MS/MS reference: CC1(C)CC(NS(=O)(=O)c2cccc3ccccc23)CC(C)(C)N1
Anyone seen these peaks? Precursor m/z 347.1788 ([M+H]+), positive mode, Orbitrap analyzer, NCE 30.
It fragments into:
```text
[58.065,100]
[81.033,2]
[123.116,5]
[140.143,29]
[191.016,4]
[225.103,8]
[226.110,11]
[274.090,21]
[347.178,17]
```
